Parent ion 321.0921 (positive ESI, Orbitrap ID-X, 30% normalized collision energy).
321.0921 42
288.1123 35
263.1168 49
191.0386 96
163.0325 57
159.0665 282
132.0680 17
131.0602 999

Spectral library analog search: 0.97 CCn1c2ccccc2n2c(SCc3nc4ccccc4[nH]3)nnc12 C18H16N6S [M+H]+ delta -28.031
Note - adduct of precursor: [M+H]+
Neutral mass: 320.0844
Candidate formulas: C16H12N6S (+1.3 ppm), C10H19F3N2O2S2 (+2.6 ppm), C17H14F2O4 (-3.7 ppm); 41 CHNOPSFCl formulas within 5 ppm
Neutral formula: C16H12N6S
Product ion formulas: 191.0386 C8H7N4S+, 159.0665 C8H7N4+, 131.0602 C8H7N2+
Enter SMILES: [nH]1nc(SCc2nc3ccccc3[nH]2)n2c1nc1ccccc12
Structure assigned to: 3-[(1H-benzimidazol-2-ylmethyl)sulfanyl]-9H-[1,2,4]triazolo[4,3-a]benzimidazole
